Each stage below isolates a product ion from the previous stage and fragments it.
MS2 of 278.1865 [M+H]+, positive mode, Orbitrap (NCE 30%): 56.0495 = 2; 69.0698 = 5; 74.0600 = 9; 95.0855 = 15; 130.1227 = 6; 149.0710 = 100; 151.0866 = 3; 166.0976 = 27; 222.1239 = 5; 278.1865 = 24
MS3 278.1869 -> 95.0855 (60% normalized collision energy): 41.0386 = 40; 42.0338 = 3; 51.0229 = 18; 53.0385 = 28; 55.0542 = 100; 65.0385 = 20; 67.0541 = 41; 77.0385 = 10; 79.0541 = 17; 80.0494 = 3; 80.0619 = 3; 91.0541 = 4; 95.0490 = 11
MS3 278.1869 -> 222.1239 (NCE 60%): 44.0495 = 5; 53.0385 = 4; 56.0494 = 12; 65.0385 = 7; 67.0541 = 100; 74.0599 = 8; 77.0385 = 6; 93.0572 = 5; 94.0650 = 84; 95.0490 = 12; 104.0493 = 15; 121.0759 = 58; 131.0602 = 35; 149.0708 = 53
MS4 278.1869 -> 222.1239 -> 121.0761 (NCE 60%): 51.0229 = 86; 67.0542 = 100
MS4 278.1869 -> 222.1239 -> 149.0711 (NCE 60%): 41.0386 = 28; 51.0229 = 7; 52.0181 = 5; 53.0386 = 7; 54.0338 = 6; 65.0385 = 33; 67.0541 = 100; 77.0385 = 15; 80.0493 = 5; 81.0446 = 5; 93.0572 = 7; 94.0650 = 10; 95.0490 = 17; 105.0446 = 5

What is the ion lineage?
C15H24N3O2+ -(C8H13N3O2)-> C7H11+
C15H24N3O2+ -(C4H8)-> C11H16N3O2+ -(C4H7NO2)-> C7H9N2+
C15H24N3O2+ -(C4H8)-> C11H16N3O2+ -(C3H7NO)-> C8H9N2O+
Formula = C15H23N3O2
Smiles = CC(C)c1ncncc1C(=O)NC1CCOC(C)(C)C1
